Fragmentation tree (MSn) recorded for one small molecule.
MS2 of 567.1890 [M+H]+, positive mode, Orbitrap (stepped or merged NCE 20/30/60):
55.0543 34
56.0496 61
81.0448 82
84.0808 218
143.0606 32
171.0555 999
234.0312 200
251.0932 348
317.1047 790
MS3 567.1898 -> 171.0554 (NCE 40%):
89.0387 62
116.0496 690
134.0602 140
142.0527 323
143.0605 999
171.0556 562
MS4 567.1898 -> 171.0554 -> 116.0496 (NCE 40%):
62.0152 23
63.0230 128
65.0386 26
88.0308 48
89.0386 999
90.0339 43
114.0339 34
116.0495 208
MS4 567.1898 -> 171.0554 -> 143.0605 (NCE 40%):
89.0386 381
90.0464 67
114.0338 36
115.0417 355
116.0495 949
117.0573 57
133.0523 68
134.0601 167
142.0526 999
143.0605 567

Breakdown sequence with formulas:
C27H26F3N8OS+ -(C17H19F3N6S)-> C10H7N2O+ -(C2HNO)-> C8H6N+
C27H26F3N8OS+ -(C17H19F3N6S)-> C10H7N2O+ -(CO)-> C9H7N2+
Formula	C27H25F3N8OS
Smiles	N#Cc1cc2cc(CN3CCC(Nc4ncnc5sc(CC(F)(F)F)cc45)CC3)c(O)cc2n1Cc1cn[nH]c1
